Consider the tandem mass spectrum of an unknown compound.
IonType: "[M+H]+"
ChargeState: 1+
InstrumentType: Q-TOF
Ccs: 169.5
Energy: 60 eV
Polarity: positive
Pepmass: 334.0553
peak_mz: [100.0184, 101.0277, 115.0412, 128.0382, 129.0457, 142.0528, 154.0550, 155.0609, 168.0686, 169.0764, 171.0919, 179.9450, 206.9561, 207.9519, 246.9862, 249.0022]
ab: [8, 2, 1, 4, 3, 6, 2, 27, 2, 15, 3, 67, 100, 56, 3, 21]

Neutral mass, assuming [M+H]+: 334.0553 - 1.0073 = 333.0480 Da.
Elemental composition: C15H16BrN3O, +1.0 ppm, RDBE 9.
Fragment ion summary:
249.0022 C11H10BrN2+, loss of C4H7NO
206.9561 C8H4BrN2+, loss of C7H13NO
179.9450 C7H3BrN+, loss of C8H14N2O
169.0764 C11H9N2+, loss of C4H8BrNO
155.0609 C10H7N2+, loss of C5H10BrNO
Each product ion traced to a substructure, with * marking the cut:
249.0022 *C1CCCN1c1ccc(C#N)cc1Br
206.9561 *CN(*)c1ccc(C#N)cc1Br
179.9450 *c1ccc(C#N)cc1Br
169.0764 *c1cc(C#N)ccc1N1CCCC1*
So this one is 1-(2-bromo-4-cyanophenyl)-N-cyclopropylpyrrolidine-2-carboxamide, C15H16BrN3O, with SMILES N#Cc1ccc(N2CCCC2C(=O)NC2CC2)c(Br)c1.
